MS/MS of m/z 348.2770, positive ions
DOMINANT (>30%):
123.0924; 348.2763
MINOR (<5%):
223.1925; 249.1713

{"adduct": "[M+H]+", "candidate_formulas": "C16H34FN5O2 (+0.2 ppm), C18H38ClN3O (-1.8 ppm), C19H33N5O (+3.5 ppm), C19H41NS2 (+4.8 ppm); 7 CHNOPSFCl formulas within 10 ppm", "formula": "C19H33N5O", "precursor_ion": "C19H34N5O+", "rdbe": "6", "groups": "tertiary amine; urea; piperidine; pyrazole", "name": "1-cyclohexyl-3-{1-[(3-ethyl-1-methyl-1H-pyrazol-4-yl)methyl]piperidin-4-yl}urea", "smiles": "C1CN(Cc2cn(C)nc2CC)CCC1NC(=O)NC1CCCCC1", "instrument": "Bruker timsTOF Pro 2", "collision_energy": "20 eV", "ccs": "192.3"}
